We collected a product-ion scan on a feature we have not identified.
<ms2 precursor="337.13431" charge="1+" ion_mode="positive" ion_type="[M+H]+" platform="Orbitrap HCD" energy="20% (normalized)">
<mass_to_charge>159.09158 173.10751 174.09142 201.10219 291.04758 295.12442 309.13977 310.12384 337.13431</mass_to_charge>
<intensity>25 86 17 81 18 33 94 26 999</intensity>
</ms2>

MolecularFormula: C20H17FN2O2. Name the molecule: 2-(4-FLUOROPHENYL)-1-[5-(3-METHYL-1,2-OXAZOL-5-YL)-2,3-DIHYDRO-1H-INDOL-1-YL]ETHAN-1-ONE. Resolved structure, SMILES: Cc1cc(-c2ccc3c(c2)CCN3C(=O)Cc2ccc(F)cc2)on1.
